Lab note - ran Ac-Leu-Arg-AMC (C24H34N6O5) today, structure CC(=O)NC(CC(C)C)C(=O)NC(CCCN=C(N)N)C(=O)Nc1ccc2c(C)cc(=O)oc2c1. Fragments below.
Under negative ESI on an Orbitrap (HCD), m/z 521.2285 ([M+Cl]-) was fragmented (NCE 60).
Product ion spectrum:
[112.0401,43]; [174.0560,999]; [226.1562,57]; [288.1355,72]
